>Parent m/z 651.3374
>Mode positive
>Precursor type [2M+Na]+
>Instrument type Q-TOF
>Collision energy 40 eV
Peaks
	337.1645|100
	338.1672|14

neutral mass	314.1743
formula	C17H22N4O2
